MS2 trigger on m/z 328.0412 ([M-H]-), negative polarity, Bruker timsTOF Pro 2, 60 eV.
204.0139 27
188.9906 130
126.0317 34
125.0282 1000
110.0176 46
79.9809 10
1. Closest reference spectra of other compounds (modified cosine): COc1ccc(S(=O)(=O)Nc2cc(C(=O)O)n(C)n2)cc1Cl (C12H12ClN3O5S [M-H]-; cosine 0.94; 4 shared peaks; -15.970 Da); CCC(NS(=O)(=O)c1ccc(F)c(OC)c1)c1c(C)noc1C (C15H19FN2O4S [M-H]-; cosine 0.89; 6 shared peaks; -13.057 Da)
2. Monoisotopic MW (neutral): 329.0482
3. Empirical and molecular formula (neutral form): C12H12FN3O5S
4. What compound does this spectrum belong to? 3-(3-fluoro-4-methoxybenzenesulfonamido)-1-methyl-1H-pyrazole-5-carboxylic acid
5. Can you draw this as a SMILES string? COc1ccc(S(=O)(=O)Nc2cc(C(=O)O)n(C)n2)cc1F
